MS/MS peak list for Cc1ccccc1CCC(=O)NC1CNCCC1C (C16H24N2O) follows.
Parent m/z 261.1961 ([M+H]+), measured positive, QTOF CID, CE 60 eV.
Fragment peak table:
strong (>30%): 77.0386 [C6H5+] 91.0545 [C7H7+] 98.0965 [C6H12N+] 105.0702 [C8H9+]
medium (5-30%): 69.0703 [C5H9+] 70.0657 [C4H8N+] 79.0545 [C6H7+] 103.0545 [C8H7+] 115.0541 [C9H7+] 117.0702 [C9H9+] 119.0858 [C9H11+]
weak (<5%): 68.0494 [C4H6N+] 82.0651 [C5H8N+] 83.0732 [C5H9N+] 93.0695 [C7H9+]
